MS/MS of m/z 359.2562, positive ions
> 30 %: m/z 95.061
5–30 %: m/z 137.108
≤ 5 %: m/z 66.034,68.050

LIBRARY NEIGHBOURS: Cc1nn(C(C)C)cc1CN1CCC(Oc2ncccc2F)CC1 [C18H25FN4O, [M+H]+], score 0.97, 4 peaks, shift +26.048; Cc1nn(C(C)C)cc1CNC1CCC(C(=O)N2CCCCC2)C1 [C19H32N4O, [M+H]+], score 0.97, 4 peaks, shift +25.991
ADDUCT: [M+H]+
NEUTRAL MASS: 358.2481
CANDIDATE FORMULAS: C19H30N6O (+2.3 ppm), C17H35N4O2P (-2.3 ppm), C18H35ClN4O (-2.8 ppm), C18H34N2O5 (+6.0 ppm); 18 CHNOPSFCl formulas within 10 ppm
FORMULA: C19H30N6O
RDBE: 8
GROUPS: lactam, secondary amine, imidazole, pyrazole
SMILES: c1(C)nn(C(C)C)cc1CNCC1CC(=O)N(CC)C1c1nccn1C
INSTRUMENT: Bruker timsTOF Pro 2
COLLISION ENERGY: 60 eV
CCS: 189.6
